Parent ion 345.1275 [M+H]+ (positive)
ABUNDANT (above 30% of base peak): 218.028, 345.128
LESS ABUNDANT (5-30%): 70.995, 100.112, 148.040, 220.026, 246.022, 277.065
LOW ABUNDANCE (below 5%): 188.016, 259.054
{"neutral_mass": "344.1195", "formula": "C18H20N2O3S", "rdbe": "10", "smiles": "CN(C(=O)Cc1csc(-c2ccc3c(c2)OCO3)n1)C1CCCC1", "instrument": "Bruker timsTOF Pro 2", "collision_energy": "stepped 20/40/60 eV", "ccs": "185.2"}
